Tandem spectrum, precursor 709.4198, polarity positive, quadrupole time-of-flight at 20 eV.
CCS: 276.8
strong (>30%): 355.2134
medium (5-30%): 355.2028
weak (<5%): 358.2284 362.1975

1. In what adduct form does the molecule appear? [2M+H]+
2. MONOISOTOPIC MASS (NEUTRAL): 354.2056
3. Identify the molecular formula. C20H26N4O2
4. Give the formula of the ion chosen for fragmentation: C40H53N8O4+
5. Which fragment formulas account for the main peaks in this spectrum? 355.2134 C20H27N4O2+
